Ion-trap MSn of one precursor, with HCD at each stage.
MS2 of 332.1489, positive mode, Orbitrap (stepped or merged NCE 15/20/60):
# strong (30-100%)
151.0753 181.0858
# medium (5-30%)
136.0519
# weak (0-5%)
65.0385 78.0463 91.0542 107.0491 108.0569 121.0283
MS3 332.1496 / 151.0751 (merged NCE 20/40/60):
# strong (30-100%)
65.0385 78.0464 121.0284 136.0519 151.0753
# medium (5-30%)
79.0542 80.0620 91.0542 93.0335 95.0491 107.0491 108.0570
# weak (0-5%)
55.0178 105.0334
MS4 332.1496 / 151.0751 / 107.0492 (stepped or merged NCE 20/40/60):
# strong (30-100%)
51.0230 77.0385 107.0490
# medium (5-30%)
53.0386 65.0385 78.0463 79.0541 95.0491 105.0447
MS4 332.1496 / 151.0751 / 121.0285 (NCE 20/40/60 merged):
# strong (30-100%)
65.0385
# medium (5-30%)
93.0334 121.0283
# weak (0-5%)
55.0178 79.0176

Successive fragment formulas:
C18H22NO5+, minus C9H11NO3 gives C9H11O2+, minus C2H4O gives C7H7O+
C18H22NO5+, minus C9H11NO3 gives C9H11O2+, minus C2H6 gives C7H5O2+
Which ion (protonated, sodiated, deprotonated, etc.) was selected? [M+H]+. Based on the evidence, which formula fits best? C18H21NO5. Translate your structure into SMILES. COc1cc(OC)c(OC)cc1CNCc1ccc2c(c1)OCO2.
